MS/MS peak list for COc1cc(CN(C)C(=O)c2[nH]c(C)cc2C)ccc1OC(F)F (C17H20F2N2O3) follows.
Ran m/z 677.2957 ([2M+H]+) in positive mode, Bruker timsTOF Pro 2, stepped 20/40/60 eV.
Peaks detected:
strong (>30%): 339.1516 [C17H21F2N2O3+]
medium (5-30%): 122.0605 [C7H8NO+] 187.0567 [C9H9F2O2+] 282.1301
weak (<5%): 137.0595 [C8H9O2+]
CCS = 244.2
